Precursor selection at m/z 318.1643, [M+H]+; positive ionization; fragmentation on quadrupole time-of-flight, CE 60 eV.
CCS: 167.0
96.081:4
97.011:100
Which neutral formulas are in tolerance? C11H22F3N3O4 (+2.5 ppm), C14H21F6N (-2.5 ppm), C17H23N3OS (+2.6 ppm), C11H26Cl2FN5 (+6.6 ppm), C17H20FN3O2 (+9.7 ppm); 31 CHNOPSFCl formulas within 10 ppm. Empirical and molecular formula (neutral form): C17H23N3OS. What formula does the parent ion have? C17H24N3OS+. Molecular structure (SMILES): CNCC1CCCN(C(=O)c2cccn2Cc2cccs2)C1.
